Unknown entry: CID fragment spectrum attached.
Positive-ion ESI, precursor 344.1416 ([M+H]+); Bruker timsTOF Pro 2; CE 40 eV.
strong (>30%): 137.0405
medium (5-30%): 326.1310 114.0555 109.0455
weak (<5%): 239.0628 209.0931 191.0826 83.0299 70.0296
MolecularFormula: C18H18FN3O3. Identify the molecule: 3-fluoro-4-methyl-N-[5-(morpholine-4-carbonyl)pyridin-2-yl]benzamide. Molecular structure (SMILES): Cc1ccc(C(=O)Nc2ccc(C(=O)N3CCOCC3)cn2)cc1F.
